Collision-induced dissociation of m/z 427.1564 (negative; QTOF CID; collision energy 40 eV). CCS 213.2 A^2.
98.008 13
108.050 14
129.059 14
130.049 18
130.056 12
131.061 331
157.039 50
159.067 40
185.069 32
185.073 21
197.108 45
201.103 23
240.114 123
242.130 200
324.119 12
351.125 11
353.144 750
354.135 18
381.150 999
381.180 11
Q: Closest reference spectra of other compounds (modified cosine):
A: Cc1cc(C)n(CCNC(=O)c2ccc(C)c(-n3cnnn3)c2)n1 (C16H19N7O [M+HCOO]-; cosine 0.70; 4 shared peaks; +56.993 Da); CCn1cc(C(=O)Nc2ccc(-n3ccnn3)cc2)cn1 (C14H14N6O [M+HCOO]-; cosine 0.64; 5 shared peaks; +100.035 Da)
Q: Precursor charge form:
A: [M+HCOO]-
Q: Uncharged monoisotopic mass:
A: 382.1576
Q: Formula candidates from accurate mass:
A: C19H22N6OS (+1.6 ppm), C17H24FN4O3P (+3.1 ppm), C13H22ClF3N8 (-6.8 ppm); 102 CHNOPSFCl formulas within 10 ppm
Q: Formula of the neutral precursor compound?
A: C19H22N6OS
Q: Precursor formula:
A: C20H23N6O3S-
Q: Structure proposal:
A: Cc1nc(CN2CCC(C(=O)Nc3cccc(-n4ccnn4)c3)CC2)cs1
